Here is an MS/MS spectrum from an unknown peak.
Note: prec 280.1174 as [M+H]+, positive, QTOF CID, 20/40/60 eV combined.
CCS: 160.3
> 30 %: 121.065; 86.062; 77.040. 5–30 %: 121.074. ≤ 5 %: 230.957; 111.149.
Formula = C14H17NO5
Smiles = CC(Oc1ccccc1)C(=O)N1CCOCC1C(=O)O
Name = 4-(2-phenoxypropanoyl)morpholine-3-carboxylic acid
